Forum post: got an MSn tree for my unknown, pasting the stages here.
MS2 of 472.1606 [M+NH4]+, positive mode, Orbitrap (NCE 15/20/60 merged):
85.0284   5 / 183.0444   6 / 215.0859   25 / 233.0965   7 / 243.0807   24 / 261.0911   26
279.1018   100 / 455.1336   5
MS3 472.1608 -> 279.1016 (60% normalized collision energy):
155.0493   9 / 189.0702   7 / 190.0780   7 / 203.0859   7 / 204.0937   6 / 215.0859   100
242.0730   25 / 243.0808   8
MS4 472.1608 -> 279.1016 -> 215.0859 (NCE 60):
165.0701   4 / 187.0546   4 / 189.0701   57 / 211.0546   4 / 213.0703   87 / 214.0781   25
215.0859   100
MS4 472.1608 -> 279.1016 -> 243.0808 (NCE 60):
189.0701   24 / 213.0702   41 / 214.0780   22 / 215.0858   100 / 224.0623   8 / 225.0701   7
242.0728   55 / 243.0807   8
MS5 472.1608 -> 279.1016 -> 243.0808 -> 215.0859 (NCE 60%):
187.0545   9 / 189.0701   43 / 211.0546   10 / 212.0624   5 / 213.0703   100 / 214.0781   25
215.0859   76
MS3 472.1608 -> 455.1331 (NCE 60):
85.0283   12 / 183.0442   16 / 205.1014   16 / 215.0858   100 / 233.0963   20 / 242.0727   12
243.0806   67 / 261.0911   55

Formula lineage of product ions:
C24H26NO9+ -(C6H11NO6)-> C18H15O3+ -(CH4O3)-> C17H11+
C24H26NO9+ -(C6H11NO6)-> C18H15O3+ -(H4O2)-> C18H11O+ -(CO)-> C17H11+
C24H26NO9+ -(H3N)-> C24H23O9+
FORMULA: C24H22O9
NAME: Echoside C
SMILES: O=C(O)C1OC(Oc2c(-c3ccccc3)cc(O)c(-c3ccccc3)c2O)C(O)C(O)C1O
